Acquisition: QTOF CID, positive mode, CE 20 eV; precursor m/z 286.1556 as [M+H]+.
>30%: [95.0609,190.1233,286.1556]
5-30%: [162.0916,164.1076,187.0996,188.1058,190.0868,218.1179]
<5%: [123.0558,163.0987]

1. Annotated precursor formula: C16H20N3O2+
2. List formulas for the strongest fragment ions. 218.1179 C13H16NO2+, 190.1233 C12H16NO+, 190.0868 C11H12NO2+, 164.1076 C10H14NO+, 95.0609 C5H7N2+
3. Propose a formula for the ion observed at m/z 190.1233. C12H16NO+
4. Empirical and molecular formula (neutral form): C16H19N3O2
5. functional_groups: amide, methoxy, benzene ring, pyrazole
6. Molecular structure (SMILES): COc1cccc2c1N(C(=O)C(C)n1cccn1)CCC2
